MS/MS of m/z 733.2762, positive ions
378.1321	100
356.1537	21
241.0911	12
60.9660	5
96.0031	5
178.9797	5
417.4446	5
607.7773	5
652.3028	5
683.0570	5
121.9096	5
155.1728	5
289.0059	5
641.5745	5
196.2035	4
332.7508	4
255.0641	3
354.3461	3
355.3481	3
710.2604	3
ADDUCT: [2M+Na]+
FORMULA: C20H21NO5
GROUPS: carboxylic acid; amide; benzene ring; pyrrolidine
SMILES: CCOc1ccccc1Oc1ccccc1C(=O)N1CCC(C(=O)O)C1
INSTRUMENT: Bruker timsTOF Pro 2
COLLISION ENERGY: stepped 20/40/60 eV
CCS: 238.5
